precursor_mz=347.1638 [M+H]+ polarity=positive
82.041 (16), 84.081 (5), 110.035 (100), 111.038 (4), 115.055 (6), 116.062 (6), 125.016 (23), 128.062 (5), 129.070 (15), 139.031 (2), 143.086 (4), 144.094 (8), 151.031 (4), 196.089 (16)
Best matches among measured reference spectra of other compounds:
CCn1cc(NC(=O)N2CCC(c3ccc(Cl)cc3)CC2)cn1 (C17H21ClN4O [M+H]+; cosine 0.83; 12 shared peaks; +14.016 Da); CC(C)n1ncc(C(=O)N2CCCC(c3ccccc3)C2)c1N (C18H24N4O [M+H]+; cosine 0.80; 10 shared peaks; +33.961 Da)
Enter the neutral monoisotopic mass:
346.1560
Give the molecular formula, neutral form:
C18H23ClN4O
Which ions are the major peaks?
125.016 C7H6Cl+; 110.035 C4H4N3O+; 82.041 C3H4N3+
In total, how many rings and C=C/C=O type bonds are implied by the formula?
9
Structure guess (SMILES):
CC(C)n1ccc(NC(=O)N2CCC(c3cccc(Cl)c3)CC2)n1
MS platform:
Bruker timsTOF Pro 2
CE:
60 eV
CCS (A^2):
192.1
